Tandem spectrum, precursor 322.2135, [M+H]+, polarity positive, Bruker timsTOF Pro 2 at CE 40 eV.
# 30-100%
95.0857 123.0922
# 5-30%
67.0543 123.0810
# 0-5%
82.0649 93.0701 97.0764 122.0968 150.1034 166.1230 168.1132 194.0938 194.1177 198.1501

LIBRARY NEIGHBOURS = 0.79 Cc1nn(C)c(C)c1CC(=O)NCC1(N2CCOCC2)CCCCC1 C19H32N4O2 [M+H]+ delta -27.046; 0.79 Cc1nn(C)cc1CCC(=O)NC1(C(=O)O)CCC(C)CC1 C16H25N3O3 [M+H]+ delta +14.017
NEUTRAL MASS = 321.2052
FORMULA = C17H27N3O3
PRECURSOR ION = C17H28N3O3+
FRAGMENTS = 123.0922 C7H11N2+, 123.0810 C8H11O+, 122.0968 C8H12N+, 95.0857 C7H11+, 93.0701 C7H9+, 67.0543 C5H7+
NAME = methyl 2-[2-(3,5-dimethyl-1H-pyrazol-1-yl)propanamido]cycloheptane-1-carboxylate
SMILES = COC(=O)C1CCCCCC1NC(=O)C(C)n1nc(C)cc1C
